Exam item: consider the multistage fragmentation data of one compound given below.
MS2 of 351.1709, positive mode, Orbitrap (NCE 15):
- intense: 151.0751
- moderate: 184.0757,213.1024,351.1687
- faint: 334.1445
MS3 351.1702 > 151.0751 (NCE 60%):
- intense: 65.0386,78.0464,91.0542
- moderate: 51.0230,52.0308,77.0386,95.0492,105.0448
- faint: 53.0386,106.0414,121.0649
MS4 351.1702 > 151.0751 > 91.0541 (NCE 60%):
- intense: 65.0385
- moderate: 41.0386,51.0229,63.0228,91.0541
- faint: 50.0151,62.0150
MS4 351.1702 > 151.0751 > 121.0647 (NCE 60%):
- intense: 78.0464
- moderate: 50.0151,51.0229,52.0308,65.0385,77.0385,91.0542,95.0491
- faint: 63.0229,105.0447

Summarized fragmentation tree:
C21H23N2O3+ -(C12H12N2O)-> C9H11O2+ -(C2H4O2)-> C7H7+
C21H23N2O3+ -(C12H12N2O)-> C9H11O2+ -(CH2O)-> C8H9O+
Precursor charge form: [M+H]+
Formula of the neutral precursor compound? C21H22N2O3
What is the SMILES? n1(C)cc(-c2ccccc2)cc1C(=O)NCc1cc(OC)ccc1OC
Identify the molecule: N-[(2,5-DIMETHOXYPHENYL)METHYL]-1-METHYL-4-PHENYL-1H-PYRROLE-2-CARBOXAMIDE
